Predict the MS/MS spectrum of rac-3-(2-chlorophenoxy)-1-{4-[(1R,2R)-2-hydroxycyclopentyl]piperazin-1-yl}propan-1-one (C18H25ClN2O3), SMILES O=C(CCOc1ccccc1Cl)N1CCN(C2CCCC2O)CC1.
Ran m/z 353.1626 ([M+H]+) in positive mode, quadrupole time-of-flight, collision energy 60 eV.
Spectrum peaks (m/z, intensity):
[67.0544, 26] <C5H7+>; [77.0387, 86] <C6H5+>; [82.0653, 20] <C5H8N+>; [87.0919, 100] <C4H11N2+>; [98.0604, 21] <C5H8NO+>; [110.0964, 35] <C7H12N+>; [110.9998, 86] <C6H4Cl+>; [113.0157, 82] <C6H6Cl+>; [125.1078, 20] <C7H13N2+>; [128.1074, 20] <C7H14NO+>; [141.0106, 93] <C7H6ClO+>; [153.1396, 27] <C9H17N2+>; [171.1496, 32] <C9H19N2O+>
CCS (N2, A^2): 174.6
